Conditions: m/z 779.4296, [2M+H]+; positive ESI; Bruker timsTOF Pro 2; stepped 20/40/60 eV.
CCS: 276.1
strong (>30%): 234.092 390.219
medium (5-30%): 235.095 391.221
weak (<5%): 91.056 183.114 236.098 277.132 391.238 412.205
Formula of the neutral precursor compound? C24H27N3O2. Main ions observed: 390.219 C24H28N3O2+, 234.092 C16H12NO+, 183.114 C9H15N2O2+. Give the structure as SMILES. CC(=O)N1CCN(C(=O)c2cn(Cc3ccccc3)c3ccccc23)C(C)(C)C1. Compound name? 1-[4-(1-benzyl-1H-indole-3-carbonyl)-3,3-dimethylpiperazin-1-yl]ethan-1-one.
